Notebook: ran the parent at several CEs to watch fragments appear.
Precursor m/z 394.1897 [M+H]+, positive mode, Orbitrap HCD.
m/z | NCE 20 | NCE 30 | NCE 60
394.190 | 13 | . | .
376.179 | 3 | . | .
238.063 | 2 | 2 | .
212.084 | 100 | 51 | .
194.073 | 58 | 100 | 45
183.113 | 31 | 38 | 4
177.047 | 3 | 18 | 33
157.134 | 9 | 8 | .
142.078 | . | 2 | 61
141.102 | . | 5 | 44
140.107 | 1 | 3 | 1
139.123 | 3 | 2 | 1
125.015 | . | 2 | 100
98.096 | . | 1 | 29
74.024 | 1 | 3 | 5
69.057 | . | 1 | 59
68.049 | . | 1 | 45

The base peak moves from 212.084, C11H15ClNO+, at the lowest energy to 125.015, C7H6Cl+, at the highest.
Fragmentation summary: 212.084 C11H15ClNO+; 194.073 C11H13ClN+; 183.113 C9H15N2O2+; 177.047 C11H10Cl+; 142.078 C11H10+; 141.102 C7H13N2O+; 125.015 C7H6Cl+; 98.096 C6H12N+
What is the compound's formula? C20H28ClN3O3
Identified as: N-[(1-acetylpiperidin-4-yl)methyl]-3-[(3-chlorophenyl)methyl]-3-hydroxypyrrolidine-1-carboxamide
Top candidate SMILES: CC(=O)N1CCC(CNC(=O)N2CCC(O)(Cc3cccc(Cl)c3)C2)CC1
